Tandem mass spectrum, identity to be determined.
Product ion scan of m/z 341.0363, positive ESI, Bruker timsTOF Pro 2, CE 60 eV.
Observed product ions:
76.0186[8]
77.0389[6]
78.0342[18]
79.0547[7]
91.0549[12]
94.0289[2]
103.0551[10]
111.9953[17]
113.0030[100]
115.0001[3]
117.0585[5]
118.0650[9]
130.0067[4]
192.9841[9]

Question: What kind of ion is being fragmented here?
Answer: [M+H]+
Question: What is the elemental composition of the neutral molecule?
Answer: C14H13ClN2O4S
Question: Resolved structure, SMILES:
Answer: O=C(O)C(Cc1ccccc1)NS(=O)(=O)c1cncc(Cl)c1
Question: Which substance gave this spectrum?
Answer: (2R)-2-(5-chloropyridine-3-sulfonamido)-3-phenylpropanoic acid
